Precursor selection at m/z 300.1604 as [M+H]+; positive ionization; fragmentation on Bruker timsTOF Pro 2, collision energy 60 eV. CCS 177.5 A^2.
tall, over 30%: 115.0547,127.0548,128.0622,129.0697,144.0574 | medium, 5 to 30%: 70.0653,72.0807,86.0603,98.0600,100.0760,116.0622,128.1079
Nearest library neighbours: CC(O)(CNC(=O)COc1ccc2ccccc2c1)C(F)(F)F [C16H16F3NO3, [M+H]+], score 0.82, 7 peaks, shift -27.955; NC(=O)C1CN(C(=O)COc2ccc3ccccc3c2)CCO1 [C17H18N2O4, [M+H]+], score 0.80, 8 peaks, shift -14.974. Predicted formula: C18H21NO3. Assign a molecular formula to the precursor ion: C18H22NO3+. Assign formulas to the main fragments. 144.0574 C10H8O+; 129.0697 C10H9+; 128.0622 C10H8+; 127.0548 C10H7+; 116.0622 C9H8+; 115.0547 C9H7+; 100.0760 C5H10NO+; 70.0653 C4H8N+. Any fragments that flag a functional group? 100.0760 = methylene-morpholinium. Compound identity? 1-(2,6-dimethylmorpholin-4-yl)-2-(naphthalen-2-yloxy)ethan-1-one. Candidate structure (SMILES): CC1CN(C(=O)COc2ccc3ccccc3c2)CC(C)O1.
